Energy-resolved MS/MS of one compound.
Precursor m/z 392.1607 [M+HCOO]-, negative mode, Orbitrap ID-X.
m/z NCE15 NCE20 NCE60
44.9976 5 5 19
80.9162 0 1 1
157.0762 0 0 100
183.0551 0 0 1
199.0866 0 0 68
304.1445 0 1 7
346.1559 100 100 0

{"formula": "C21H21N3O2", "name": "7-ACETAMIDO-2-METHYL-N-(1-PHENYLETHYL)QUINOLINE-5-CARBOXAMIDE", "smiles": "CC(=O)Nc1cc(C(=O)NC(C)c2ccccc2)c2ccc(C)nc2c1"}
